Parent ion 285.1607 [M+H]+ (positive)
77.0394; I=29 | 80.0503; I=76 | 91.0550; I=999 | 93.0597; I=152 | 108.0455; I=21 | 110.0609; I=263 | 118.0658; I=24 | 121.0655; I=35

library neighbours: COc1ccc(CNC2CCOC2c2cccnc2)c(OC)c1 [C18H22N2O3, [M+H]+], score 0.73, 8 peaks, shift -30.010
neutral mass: 284.1525
formula: C17H20N2O2
smiles: COc1ccccc1CNC1CCOC1c1cccnc1
instrument: Bruker timsTOF Pro 2
collision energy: 60 eV
ccs: 163.4
